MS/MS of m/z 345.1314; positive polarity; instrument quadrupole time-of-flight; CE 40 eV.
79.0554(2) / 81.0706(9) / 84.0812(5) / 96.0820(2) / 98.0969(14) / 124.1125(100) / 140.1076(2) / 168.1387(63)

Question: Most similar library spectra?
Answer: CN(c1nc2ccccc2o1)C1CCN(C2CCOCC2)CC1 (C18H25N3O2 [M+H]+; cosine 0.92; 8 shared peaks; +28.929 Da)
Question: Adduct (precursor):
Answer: [M+H]+
Question: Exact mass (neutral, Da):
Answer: 344.1228
Question: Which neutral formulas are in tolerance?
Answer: C13H24ClF2N2O2P (+2.7 ppm), C15H24N2O3S2 (+3.7 ppm), C17H23Cl2FN2 (+5.5 ppm), C13H26Cl2N2O4 (-8.3 ppm); 76 CHNOPSFCl formulas within 10 ppm
Question: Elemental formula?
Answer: C15H24N2O3S2
Question: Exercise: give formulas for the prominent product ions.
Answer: 168.1387 C10H18NO+, 124.1125 C8H14N+, 98.0969 C6H12N+, 84.0812 C5H10N+, 81.0706 C6H9+
Question: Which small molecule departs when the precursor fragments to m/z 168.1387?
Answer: C5H7NO2S2
Question: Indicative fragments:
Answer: 84.0812 = tetrahydropyridinium (piperidine type)
Question: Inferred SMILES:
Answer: c1ccsc1S(=O)(=O)N(C)C1CCN(C2CCOCC2)CC1
Question: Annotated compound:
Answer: N-methyl-N-[1-(oxan-4-yl)piperidin-4-yl]thiophene-2-sulfonamide
